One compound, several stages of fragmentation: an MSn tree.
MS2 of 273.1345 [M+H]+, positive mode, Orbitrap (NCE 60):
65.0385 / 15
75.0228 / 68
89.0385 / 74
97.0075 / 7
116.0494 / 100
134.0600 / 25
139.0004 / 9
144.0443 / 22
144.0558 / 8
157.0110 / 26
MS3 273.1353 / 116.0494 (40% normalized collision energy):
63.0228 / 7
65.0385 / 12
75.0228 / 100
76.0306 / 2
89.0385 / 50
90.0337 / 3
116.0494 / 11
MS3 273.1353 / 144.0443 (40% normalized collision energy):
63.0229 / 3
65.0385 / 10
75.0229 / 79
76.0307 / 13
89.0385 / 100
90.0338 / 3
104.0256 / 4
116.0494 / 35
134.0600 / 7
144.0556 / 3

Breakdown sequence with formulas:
C14H17N4O2+, minus C6H11N3O2 gives C8H6N+
C14H17N4O2+, minus C5H11N3O gives C9H6NO+
Formula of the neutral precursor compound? C14H16N4O2. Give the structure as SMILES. COC1CCN(C(=O)c2cccc(-n3ccnn3)c2)C1.
